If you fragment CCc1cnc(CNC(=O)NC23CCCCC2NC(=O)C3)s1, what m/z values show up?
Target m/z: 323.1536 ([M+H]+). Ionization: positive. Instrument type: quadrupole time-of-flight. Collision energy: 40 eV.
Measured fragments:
95.086 3
99.027 14
121.065 3
126.037 100
138.092 28
143.064 7
169.043 2
CCS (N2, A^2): 173.9
